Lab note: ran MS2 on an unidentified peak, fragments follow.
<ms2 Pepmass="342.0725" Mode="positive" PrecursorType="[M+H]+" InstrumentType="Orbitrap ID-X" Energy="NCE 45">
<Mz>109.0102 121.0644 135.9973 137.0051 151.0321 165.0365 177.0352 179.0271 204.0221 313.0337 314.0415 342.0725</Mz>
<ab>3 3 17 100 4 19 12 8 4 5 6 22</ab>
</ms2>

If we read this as [M+H]+, the neutral should be 342.0725 - 1.0073 = 341.0652 Da.
49 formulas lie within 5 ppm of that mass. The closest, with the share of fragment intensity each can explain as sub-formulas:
C16H17ClFNO2S -0.1 ppm, 100%
C15H17FNO3PS +0.4 ppm, 100%
C17H15N3OS2 -1.3 ppm, 100%
C12H18F2NO4PS -2.9 ppm, 100%
Parsimony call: C17H15N3OS2 (-1.3 ppm, RDBE 12) beats C16H17ClFNO2S, which covers the fragments equally but needs more heteroatom kinds.
Reading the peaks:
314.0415 C15H12N3OS2+, loss of ethylene (C2H4)
313.0337 C15H11N3OS2+, loss of C2H5
177.0352 C8H7N3S+, loss of C9H9OS
165.0365 C9H9OS+, loss of C8H7N3S
137.0051 C7H5OS+, loss of C10H11N3S
Observed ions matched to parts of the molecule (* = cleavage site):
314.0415 *Sc1ccc(C(=O)Nc2nc(-c3cccnc3)cs2)cc1
313.0337 *Sc1ccc(C(=O)Nc2nc(-c3cccnc3)cs2)cc1
177.0352 *Nc1nc(-c2cccnc2)cs1
165.0365 *C(=O)c1ccc(SCC)cc1
Record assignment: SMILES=CCSc1ccc(C(=O)Nc2nc(-c3cccnc3)cs2)cc1; formula=C17H15N3OS2
